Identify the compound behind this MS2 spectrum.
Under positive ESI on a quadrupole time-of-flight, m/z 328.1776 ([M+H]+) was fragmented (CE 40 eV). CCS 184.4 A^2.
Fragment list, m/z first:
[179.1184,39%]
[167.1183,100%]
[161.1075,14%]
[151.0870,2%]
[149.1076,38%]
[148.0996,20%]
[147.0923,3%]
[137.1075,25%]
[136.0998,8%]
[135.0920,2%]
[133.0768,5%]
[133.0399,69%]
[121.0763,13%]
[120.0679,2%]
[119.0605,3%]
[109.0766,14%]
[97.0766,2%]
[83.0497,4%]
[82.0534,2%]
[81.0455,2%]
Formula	C17H21N5O2
Smiles	CCn1ccnc1C1OCCC1CNC(=O)c1cc(C#N)[nH]c1C
